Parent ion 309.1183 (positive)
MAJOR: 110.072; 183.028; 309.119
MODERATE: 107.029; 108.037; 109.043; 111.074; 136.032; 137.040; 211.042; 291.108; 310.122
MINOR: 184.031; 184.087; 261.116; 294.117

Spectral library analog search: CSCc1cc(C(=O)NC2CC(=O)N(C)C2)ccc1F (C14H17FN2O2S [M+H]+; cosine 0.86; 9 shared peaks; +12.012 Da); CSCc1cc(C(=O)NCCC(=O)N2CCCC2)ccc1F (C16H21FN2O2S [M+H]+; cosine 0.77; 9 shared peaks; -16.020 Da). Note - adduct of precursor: [M+H]+. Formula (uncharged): C14H17FN4OS. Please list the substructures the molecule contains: amide; thioether; benzene ring; aryl fluoride. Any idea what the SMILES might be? CSCc1cc(C(=O)NCCc2nncn2C)ccc1F. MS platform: Bruker timsTOF Pro 2. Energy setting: stepped 20/40/60 eV. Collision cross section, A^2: 177.3.
